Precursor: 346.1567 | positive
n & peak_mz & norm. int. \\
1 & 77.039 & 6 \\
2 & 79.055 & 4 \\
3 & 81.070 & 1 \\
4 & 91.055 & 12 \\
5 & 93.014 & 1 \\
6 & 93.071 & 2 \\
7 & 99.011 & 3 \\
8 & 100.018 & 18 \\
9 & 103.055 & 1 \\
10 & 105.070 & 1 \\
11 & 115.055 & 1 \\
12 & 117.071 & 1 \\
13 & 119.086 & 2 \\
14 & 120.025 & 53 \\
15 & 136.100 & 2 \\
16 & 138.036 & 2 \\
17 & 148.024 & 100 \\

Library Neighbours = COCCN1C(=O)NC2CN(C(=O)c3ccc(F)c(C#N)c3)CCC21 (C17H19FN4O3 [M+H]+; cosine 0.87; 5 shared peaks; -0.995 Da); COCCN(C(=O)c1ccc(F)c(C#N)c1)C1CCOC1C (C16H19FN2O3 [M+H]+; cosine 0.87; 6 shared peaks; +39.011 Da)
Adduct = [M+H]+
Neutral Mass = 345.1489
Candidate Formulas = C18H20FN3O3 (+1.6 ppm), C10H24FN5O5S (+3.5 ppm), C13H29ClFN3S2 (+5.4 ppm), C9H24ClN7O5 (-9.6 ppm); 59 CHNOPSFCl formulas within 10 ppm
Formula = C18H20FN3O3
Fragments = 120.025 C7H3FN+, 100.018 C7H2N+, 91.055 C7H7+
Rdbe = 10
Groups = amide, nitrile, benzene ring, piperidine, aryl fluoride
Smiles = N#Cc1cc(C(=O)N2CCC(C3OCCC3C(N)=O)CC2)ccc1F
Instrument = Bruker timsTOF Pro 2
Collision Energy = 60 eV
Ccs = 181.5
